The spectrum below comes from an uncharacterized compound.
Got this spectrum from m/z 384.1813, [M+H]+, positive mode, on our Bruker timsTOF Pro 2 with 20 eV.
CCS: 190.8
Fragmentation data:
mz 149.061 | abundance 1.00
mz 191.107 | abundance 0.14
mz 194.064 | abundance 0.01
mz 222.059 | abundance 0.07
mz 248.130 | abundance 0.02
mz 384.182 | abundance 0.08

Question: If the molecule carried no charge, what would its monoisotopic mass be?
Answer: 383.1733
Question: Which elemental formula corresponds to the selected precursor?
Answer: C22H26NO5+
Question: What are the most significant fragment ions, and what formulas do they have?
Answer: 191.107 C12H15O2+, 149.061 C9H9O2+
Question: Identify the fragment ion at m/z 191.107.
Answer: C12H15O2+
Question: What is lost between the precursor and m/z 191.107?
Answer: C10H11NO3
Question: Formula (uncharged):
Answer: C22H25NO5
Question: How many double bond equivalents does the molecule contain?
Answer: 11
Question: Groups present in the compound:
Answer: amide; methoxy; benzene ring
Question: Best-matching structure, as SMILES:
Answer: COc1ccc(C2(C(=O)NCc3ccc4c(c3)OCCO4)CCOCC2)cc1
